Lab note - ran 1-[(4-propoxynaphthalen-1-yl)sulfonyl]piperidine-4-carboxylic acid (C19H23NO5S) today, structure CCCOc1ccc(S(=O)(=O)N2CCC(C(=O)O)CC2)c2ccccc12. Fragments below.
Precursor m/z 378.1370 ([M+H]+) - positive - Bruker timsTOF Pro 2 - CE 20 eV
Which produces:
# +++, >30%
249.0586
# ++, 5-30%
112.0759, 128.0709, 159.0444, 185.0966, 201.0919, 251.0558, 378.1372
CCS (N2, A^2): 186.9
